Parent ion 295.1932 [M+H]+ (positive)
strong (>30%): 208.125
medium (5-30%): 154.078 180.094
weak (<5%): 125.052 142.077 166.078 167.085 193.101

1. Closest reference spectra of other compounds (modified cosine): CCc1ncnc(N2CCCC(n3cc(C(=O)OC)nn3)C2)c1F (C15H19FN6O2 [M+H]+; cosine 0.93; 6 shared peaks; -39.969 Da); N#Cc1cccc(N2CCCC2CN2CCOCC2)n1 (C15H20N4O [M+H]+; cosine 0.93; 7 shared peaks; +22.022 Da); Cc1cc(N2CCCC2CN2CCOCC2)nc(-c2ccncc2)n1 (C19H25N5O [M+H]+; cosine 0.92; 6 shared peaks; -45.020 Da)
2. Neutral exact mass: 294.1856
3. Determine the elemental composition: C15H23FN4O
4. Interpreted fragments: 208.125 C11H15FN3+, 180.094 C9H11FN3+, 166.078 C8H9FN3+, 154.078 C7H9FN3+
5. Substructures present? tertiary amine; morpholine; pyrrolidine; pyrimidine; aryl fluoride
6. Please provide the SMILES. CCc1ncnc(N2CCCC2CN2CCOCC2)c1F
7. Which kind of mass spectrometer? Bruker timsTOF Pro 2
8. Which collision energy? 40 eV
9. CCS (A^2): 166.3
